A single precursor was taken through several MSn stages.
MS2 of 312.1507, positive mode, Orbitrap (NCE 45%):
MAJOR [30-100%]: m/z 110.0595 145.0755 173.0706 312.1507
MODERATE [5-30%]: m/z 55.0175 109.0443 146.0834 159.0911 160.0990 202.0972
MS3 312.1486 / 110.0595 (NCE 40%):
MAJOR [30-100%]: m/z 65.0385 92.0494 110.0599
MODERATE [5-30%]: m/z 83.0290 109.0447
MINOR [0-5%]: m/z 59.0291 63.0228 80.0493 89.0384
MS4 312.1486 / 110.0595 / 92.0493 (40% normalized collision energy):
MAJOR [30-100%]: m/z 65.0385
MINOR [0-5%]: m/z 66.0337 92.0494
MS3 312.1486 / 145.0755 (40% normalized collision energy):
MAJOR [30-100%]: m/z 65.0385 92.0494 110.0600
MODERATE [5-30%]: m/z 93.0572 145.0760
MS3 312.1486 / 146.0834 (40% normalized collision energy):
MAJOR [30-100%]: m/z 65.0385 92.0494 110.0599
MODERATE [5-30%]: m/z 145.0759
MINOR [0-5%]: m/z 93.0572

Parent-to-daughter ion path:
C18H19FN3O+, minus C9H10FNO gives C9H9N2+
C18H19FN3O+, minus C9H9FNO gives C9H10N2+
Precursor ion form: [M+H]+
Chemical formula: C18H18FN3O
Structural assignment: Cc1ccc2nc(C)c(C(=O)N(C)Cc3ccc(F)cc3)n2c1
What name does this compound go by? N-(4-fluorobenzyl)-N,2,6-trimethylimidazo[1,2-a]pyridine-3-carboxamide
